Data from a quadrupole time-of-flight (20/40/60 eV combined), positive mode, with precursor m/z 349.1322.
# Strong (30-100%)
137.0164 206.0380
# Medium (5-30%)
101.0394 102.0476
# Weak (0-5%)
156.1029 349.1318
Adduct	[M+H]+
Neutral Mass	348.1241
Precursor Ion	C18H22ClN2O3+
Fragments	206.0380 C11H9ClNO+; 156.1029 C8H14NO2+
Formula	C18H21ClN2O3
Rdbe	9
Groups	carboxylic acid; tertiary amine; benzene ring; aryl chloride
Smiles	Cc1nc(CN(C2CCC2)C(C)C(=O)O)oc1-c1ccc(Cl)cc1
